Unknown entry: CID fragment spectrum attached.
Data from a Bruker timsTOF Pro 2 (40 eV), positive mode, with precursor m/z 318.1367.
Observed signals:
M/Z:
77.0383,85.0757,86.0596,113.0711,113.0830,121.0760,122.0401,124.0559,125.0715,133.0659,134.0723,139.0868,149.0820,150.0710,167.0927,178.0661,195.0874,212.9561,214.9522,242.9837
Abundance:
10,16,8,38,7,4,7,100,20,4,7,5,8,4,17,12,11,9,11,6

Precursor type [M+H]+; M(neutral) = 318.1367 - 1.0073 = 317.1294 Da.
43 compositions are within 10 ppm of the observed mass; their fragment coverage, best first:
C12H17F2N5O3 -1.6 ppm, 91%
C15H16FN5O2 +2.0 ppm, 91%
C12H20FN5O2S -8.7 ppm, 91%
C10H19N7O3S +7.6 ppm, 90%
Tie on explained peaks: C15H16FN5O2 vs C12H17F2N5O3. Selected C15H16FN5O2 at +2.0 ppm, RDBE 10.
What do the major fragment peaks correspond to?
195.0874 C8H11N4O2+, loss of C7H6FN
178.0661 C10H9FNO+, loss of C5H8N4O
167.0927 C7H11N4O+, loss of C8H6FNO
124.0559 C7H7FN+, loss of C8H10N4O2
85.0757 C4H9N2+, loss of C11H8FN3O2
Substructures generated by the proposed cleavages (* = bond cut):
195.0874 *C(=O)CC(*)C(=O)Nc1nnn(C)c1C
178.0661 *C1CC(=O)N(c2ccccc2F)C1
124.0559 *CN(*)c1ccccc1F
Here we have N-(1,5-dimethyl-1H-1,2,3-triazol-4-yl)-1-(2-fluorophenyl)-5-oxopyrrolidine-3-carboxamide, C15H16FN5O2, whose SMILES is Cc1c(NC(=O)C2CC(=O)N(c3ccccc3F)C2)nnn1C.
